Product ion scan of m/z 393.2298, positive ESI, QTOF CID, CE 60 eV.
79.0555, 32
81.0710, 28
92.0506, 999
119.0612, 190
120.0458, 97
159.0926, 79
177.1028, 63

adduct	[M+H]+
formula	C23H28N4O2
precursor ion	C23H29N4O2+
fragments	177.1028 C10H13N2O+, 159.0926 C10H11N2+, 120.0458 C7H6NO+, 119.0612 C7H7N2+, 92.0506 C6H6N+, 79.0555 C6H7+
groups	amide, pyridine, piperazine
smiles	Cc1cccc(C(=O)N2CC3(CCCC3)N(C(=O)c3cccc(C)n3)CC2C)n1
